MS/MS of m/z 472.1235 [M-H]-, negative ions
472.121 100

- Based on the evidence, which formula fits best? C27H21ClFN3O2
- Instrument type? Orbitrap ID-X
- Energy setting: NCE 20%
